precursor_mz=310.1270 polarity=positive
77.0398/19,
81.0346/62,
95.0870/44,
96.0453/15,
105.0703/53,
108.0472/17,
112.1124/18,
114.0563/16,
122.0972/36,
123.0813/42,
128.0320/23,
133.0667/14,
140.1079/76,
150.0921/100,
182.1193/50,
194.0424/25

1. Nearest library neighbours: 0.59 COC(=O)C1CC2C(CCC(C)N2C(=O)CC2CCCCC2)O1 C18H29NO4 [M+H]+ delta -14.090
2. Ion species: [M+H]+
3. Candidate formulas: C16H20FNO2S (-0.5 ppm), C13H18F3NO4 (+3.0 ppm), C13H21F2NO3S (-4.2 ppm); 30 CHNOPSFCl formulas within 10 ppm
4. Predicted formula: C13H18F3NO4
5. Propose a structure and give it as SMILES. COC(=O)C1CC2C(CCC(C)N2C(=O)CC(F)(F)F)O1
6. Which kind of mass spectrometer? Bruker timsTOF Pro 2
7. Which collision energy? 40 eV
8. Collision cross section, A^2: 156.9
